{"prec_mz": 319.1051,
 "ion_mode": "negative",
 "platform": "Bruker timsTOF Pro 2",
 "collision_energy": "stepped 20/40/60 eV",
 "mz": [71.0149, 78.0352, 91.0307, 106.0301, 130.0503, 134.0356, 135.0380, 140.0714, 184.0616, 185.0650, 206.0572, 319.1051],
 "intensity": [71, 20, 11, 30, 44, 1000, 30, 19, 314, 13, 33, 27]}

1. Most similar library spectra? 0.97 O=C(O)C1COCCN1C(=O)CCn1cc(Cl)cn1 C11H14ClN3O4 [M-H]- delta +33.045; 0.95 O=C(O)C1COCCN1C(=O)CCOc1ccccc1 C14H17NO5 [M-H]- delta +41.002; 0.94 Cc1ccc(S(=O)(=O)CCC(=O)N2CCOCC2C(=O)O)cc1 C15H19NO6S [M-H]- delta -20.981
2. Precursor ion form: [M-H]-
3. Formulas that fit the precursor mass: C14H16N4O5 (+1.0 ppm), C12H24ClF2O3P (+1.3 ppm), C7H19ClF2N8S (+4.3 ppm), C16H20ClF3O (-9.7 ppm); 59 CHNOPSFCl formulas within 10 ppm
4. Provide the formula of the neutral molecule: C14H16N4O5
5. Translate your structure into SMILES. O=C(O)C1COCCN1C(=O)CCn1nc2ccccn2c1=O
